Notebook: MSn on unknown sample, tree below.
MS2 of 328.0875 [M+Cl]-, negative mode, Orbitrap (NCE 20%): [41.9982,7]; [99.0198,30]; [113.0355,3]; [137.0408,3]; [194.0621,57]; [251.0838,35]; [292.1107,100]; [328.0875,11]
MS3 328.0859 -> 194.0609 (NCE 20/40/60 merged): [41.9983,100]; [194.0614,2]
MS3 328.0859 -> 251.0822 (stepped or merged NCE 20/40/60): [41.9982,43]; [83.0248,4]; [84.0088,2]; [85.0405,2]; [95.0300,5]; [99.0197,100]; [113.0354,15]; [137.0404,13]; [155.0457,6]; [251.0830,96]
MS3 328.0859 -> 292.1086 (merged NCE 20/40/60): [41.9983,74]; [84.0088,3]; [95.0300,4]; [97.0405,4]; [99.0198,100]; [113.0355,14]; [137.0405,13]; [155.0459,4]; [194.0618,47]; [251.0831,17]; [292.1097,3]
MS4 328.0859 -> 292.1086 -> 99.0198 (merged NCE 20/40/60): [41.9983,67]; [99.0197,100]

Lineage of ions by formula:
C14H16ClFN3O3- -(ClH)-> C14H15FN3O3-
FORMULA: C14H16FN3O3
SMILES: Cc1nocc1NC(=O)NCC(C)(O)c1ccc(F)cc1
